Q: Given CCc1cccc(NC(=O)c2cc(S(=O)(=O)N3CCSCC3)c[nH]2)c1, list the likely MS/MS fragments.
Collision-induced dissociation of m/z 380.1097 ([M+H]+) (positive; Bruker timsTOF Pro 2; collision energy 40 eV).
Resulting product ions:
93.058 (2), 94.066 (5), 102.038 (9), 104.053 (14), 106.066 (4), 120.081 (4), 121.089 (100), 155.976 (3), 158.097 (2), 166.000 (15), 184.064 (3), 185.071 (3), 186.092 (3), 198.079 (2), 213.103 (15), 229.098 (2)
